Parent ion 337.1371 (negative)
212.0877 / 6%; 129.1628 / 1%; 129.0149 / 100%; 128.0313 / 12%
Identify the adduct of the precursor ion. [M-H]-. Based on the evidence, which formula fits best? C17H20F2N2O3. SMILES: O=C1CCCC(C(=O)NC2CCCC2Oc2cc(F)cc(F)c2)N1. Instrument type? Bruker timsTOF Pro 2. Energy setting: 20/40/60 eV combined. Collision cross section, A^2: 198.2.
